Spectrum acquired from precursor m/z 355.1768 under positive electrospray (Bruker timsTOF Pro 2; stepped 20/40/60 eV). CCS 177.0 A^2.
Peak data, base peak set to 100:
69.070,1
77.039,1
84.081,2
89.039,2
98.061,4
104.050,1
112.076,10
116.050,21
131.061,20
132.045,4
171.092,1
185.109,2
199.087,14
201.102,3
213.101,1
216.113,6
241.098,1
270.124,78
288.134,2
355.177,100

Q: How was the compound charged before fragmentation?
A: [M+H]+
Q: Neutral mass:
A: 354.1692
Q: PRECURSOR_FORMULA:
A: C19H23N4O3+
Q: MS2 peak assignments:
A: 270.124 C15H16N3O2+, 131.061 C8H7N2+, 116.050 C8H6N+
Q: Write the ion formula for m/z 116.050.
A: C8H6N+
Q: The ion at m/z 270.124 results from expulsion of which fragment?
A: C4H7NO
Q: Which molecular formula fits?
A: C19H22N4O3
Q: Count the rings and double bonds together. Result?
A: 11
Q: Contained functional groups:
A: lactam, benzene ring
Q: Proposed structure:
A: CC1(c2nc(-c3cccc(CN4CCCC4=O)c3)no2)CCC(=O)NC1
